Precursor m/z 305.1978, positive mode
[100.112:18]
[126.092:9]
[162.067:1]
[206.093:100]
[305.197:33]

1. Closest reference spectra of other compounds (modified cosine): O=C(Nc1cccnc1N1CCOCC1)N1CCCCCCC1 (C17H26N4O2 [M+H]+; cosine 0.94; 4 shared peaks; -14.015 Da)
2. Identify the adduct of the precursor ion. [M+H]+
3. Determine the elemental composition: C16H24N4O2
4. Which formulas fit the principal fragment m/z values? 206.093 C10H12N3O2+, 126.092 C7H12NO+, 100.112 C6H14N+
5. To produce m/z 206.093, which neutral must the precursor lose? C6H13N
6. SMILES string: O=C(Nc1cccnc1N1CCOCC1)N1CCCCCC1
7. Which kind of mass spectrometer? Bruker timsTOF Pro 2
8. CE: 20 eV
9. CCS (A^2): 172.7
